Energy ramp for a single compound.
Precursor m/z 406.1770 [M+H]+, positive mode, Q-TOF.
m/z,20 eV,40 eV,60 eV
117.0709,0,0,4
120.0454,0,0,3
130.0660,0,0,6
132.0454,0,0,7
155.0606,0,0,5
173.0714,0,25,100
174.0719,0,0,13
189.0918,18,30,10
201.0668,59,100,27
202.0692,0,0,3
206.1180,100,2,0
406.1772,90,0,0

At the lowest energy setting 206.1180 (C12H16NO2+) is the base peak; at the highest, 173.0714 (C10H9N2O+) is.
Give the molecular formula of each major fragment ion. 206.1180 C12H16NO2+; 201.0668 C11H9N2O2+; 189.0918 C12H13O2+; 173.0714 C10H9N2O+. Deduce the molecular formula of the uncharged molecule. C23H23N3O4. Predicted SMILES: N1(C(=O)CCc2nc3ccccc3c(=O)[nH]2)CCCC1c1ccc2c(c1)OCCO2.
